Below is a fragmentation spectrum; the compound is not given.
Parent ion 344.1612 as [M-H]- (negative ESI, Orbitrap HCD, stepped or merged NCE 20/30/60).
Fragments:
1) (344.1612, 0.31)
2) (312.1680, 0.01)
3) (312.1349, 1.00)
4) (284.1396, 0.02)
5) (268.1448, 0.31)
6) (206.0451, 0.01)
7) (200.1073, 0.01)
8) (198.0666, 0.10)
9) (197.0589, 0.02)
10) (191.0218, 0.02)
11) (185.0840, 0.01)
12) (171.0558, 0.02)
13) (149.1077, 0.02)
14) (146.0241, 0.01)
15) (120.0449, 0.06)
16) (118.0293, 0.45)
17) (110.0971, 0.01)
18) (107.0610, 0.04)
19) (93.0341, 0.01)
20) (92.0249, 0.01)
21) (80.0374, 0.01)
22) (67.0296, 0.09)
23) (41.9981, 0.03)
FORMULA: C18H23N3O4
SMILES: CCC(CC)n1nccc1C(=O)NC(C(=O)OC)c1cccc(O)c1
